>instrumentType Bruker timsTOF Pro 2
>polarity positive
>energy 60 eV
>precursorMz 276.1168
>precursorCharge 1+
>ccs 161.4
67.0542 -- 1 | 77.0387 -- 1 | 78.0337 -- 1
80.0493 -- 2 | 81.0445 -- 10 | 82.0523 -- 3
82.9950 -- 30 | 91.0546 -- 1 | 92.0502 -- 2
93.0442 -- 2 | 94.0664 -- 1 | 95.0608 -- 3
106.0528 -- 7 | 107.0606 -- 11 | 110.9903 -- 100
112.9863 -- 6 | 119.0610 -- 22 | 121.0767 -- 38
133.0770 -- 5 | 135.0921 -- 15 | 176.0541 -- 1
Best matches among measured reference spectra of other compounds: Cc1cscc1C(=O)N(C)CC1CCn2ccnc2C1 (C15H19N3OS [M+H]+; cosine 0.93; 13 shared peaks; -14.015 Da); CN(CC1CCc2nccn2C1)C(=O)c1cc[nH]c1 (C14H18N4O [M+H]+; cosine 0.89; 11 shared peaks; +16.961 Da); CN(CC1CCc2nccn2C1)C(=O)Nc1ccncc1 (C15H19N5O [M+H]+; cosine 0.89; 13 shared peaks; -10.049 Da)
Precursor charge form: [M+H]+
Which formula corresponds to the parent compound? C14H17N3OS
Elucidated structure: CN(CC1CCn2ccnc2C1)C(=O)c1ccsc1
